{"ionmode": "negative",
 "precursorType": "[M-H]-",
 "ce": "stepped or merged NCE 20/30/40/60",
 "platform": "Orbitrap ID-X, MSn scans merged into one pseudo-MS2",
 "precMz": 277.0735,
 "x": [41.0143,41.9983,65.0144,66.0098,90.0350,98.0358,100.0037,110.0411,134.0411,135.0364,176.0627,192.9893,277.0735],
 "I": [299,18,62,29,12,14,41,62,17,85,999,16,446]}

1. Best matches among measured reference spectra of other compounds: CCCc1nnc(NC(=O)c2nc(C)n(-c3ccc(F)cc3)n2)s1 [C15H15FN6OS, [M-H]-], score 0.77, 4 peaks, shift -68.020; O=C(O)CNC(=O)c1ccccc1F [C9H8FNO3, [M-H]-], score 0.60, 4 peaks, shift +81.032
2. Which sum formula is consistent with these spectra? C12H11FN4O3
3. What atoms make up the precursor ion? C12H10FN4O3-
4. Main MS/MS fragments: 176.0627 C9H7FN3-, 100.0037 C3H2NO3-, 65.0144 C3HN2-
5. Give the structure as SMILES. Cc1nc(C(=O)NCC(=O)O)nn1-c1ccc(F)cc1
